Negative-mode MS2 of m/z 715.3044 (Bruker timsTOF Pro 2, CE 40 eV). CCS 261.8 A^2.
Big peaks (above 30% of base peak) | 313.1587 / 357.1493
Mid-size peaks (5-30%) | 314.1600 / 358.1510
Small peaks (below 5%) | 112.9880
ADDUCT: [2M-H]-
NEUTRAL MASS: 358.1562
FORMULA: C16H26N2O5S
FRAGMENTS: 357.1493 C16H25N2O5S-; 313.1587 C15H25N2O3S-
SMILES: C1CCCC1C(=O)N1CC(S(=O)(=O)N2CCC(C(=O)O)C2CC)C1
NAME: 1-[(1-cyclopentanecarbonylazetidin-3-yl)sulfonyl]-2-ethylpyrrolidine-3-carboxylic acid
